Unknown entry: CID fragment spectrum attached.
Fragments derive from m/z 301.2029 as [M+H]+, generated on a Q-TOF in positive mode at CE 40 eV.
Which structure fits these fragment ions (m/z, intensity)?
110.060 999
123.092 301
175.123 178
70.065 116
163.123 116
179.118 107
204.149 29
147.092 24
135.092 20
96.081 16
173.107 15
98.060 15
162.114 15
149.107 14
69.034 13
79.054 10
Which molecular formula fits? C17H24N4O. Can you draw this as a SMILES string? Cc1nc(CN2CCCC2c2nc3c([nH]2)CCCC3)oc1C. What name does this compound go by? 2-{1-[(4,5-dimethyl-1,3-oxazol-2-yl)methyl]pyrrolidin-2-yl}-4,5,6,7-tetrahydro-1H-1,3-benzodiazole.
